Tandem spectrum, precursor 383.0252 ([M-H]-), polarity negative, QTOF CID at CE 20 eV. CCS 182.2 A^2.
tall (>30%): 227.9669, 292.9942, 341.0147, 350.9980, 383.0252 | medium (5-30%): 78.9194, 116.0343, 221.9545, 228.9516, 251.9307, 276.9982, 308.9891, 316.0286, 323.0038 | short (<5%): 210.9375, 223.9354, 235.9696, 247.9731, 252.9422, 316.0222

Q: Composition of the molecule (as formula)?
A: C15H17BrN2O5
Q: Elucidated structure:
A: COC(=O)c1ccc(Br)cc1NC(=O)COC1CN(C(C)=O)C1
